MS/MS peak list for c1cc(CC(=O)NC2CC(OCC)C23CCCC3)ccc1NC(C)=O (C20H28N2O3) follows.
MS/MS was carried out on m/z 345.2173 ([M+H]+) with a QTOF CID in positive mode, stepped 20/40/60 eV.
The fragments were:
+++ >30%: 79.0550 [C6H7+], 106.0660 [C7H8N+], 124.1129 [C8H14N+], 345.2182 [C20H29N2O3+]
++ 5-30%: 107.0863 [C8H11+], 148.0767 [C9H10NO+], 176.0716 [C10H10NO2+], 299.1763 [C18H23N2O2+]
